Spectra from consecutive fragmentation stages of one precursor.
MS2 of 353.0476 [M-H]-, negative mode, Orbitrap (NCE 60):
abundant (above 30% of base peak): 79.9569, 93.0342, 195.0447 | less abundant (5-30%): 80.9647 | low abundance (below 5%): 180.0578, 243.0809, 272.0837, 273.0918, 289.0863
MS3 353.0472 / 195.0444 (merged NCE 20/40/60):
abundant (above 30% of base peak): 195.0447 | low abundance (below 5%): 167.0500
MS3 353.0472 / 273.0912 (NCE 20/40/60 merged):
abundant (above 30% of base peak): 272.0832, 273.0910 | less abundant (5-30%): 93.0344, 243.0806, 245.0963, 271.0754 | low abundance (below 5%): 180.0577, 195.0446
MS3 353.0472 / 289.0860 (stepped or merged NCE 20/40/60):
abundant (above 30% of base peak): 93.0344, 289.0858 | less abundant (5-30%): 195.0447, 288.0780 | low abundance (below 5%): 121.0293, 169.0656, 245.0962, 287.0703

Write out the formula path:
C19H13O5S-, minus C6H6O3S gives C13H7O2-
C19H13O5S-, minus O3S gives C19H13O2-
Question: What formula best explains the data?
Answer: C19H14O5S
Question: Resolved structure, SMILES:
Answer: O=C1C=CC(=C(c2ccc(O)cc2)c2ccccc2S(=O)(=O)O)C=C1
